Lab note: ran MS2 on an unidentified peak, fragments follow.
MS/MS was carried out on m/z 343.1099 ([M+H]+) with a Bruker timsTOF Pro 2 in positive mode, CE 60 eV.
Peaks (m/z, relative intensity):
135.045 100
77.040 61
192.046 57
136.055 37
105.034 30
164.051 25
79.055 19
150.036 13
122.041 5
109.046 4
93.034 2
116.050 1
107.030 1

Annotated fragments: 192.046 C10H7FNO2+; 164.051 C9H7FNO+; 150.036 C8H5FNO+; 136.055 C8H7FN+; 122.041 C7H5FN+. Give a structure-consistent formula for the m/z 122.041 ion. C7H5FN+. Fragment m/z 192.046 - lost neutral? C8H9NO2. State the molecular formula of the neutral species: C18H15FN2O4. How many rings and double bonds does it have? 12. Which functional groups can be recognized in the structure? amide, lactam, benzene ring, aryl fluoride. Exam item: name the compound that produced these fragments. N-[(1,3-dioxaindan-4-yl)methyl]-7-fluoro-2-oxo-1,2,3,4-tetrahydroquinoline-6-carboxamide. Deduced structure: O=C1CCc2cc(C(=O)NCc3cccc4c3OCO4)c(F)cc2N1.
